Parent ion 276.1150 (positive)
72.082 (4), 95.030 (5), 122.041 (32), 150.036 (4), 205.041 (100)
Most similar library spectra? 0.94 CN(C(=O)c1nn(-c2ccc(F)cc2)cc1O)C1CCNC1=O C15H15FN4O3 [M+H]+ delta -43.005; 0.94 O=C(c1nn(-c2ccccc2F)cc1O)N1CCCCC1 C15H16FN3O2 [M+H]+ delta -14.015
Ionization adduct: [M+H]+
Candidate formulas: C11H15F2N3O3 (-1.5 ppm), C6H16ClF2N7O (+1.6 ppm), C14H14FN3O2 (+2.6 ppm), C12H19FNO3P (-3.4 ppm); 23 CHNOPSFCl formulas within 10 ppm
Composition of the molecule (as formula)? C14H14FN3O2
Assign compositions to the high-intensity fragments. 205.041 C10H6FN2O2+, 95.030 C6H4F+, 72.082 C4H10N+
Double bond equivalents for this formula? 9
Output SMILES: O=C(c1nn(-c2ccccc2F)cc1O)N1CCCC1
MS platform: Bruker timsTOF Pro 2
CE: 40 eV
Collision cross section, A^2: 160.9
